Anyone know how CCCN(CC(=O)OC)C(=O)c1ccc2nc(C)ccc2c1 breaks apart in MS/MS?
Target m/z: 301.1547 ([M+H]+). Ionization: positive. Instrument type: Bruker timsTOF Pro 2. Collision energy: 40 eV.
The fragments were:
STRONG (above 30% of base peak) at m/z 143.0733 [C10H9N+],199.0871 [C12H11N2O+].
MEDIUM (5-30%) at m/z 157.0889,172.0767 [C11H10NO+],213.1032 [C13H13N2O+],241.1340 [C15H17N2O+],259.1085 [C14H15N2O3+],301.1557 [C17H21N2O3+].
WEAK (below 5%) at m/z 142.0655 [C10H8N+],170.0615 [C11H8NO+],171.0931 [C11H11N2+].
CCS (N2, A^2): 177.2
